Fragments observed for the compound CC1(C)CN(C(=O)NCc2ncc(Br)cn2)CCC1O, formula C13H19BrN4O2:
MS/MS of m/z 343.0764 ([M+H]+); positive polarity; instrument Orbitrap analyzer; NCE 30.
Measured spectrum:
**S (above 30% of base peak)** 156.1019 [C8H14NO2+]; 138.0914 [C8H12NO+]; 130.1227 [C7H16NO+]; 213.9613 [C6H5BrN3O+]
**M (5-30%)** 112.1121 [C7H14N+]; 95.0855 [C7H11+]; 113.0961 [C7H13O+]
**W (below 5%)** 180.0325; 188.9658; 255.9540; 343.0762 [C13H20BrN4O2+]; 187.9820 [C5H7BrN3+]
